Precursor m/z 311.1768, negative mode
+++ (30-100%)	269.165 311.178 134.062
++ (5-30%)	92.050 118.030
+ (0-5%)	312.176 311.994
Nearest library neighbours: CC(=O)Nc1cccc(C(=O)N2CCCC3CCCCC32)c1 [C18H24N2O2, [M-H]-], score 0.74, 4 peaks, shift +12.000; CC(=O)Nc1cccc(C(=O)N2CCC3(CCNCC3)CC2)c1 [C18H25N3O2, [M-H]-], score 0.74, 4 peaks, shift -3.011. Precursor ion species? [M-H]-. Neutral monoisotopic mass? 312.1838. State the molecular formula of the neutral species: C19H24N2O2. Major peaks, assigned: 269.165 C17H21N2O-; 134.062 C8H8NO-; 118.030 C7H4NO-; 92.050 C6H6N-. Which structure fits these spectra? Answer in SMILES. CC(=O)Nc1cccc(C(=O)NC23CC4CC(CC(C4)C2)C3)c1. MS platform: Bruker timsTOF Pro 2. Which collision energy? 40 eV. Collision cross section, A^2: 186.1.
